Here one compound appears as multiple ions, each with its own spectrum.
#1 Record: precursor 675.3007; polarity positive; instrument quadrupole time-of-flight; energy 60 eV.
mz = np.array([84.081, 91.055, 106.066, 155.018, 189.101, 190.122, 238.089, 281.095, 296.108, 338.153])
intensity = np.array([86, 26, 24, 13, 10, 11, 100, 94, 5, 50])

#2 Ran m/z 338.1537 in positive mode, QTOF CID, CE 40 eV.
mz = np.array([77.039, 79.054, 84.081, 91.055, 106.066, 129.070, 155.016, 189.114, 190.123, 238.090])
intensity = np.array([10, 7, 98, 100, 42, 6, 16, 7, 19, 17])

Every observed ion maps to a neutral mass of 337.1467 from 675.3007 as [2M+H]+; 337.1464 from 338.1537 as [M+H]+.
FORMULA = C16H23N3O3S
FRAGMENTS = from the [M+H]+ precursor, 238.090 C12H16NO2S+, 155.016 C7H7O2S+, 106.066 C7H8N+, 91.055 C7H7+, 84.081 C5H10N+
NAME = 1-{[3-(piperidine-1-sulfonyl)phenyl]methyl}-3-(prop-2-en-1-yl)urea
SMILES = C=CCNC(=O)NCc1cccc(S(=O)(=O)N2CCCCC2)c1
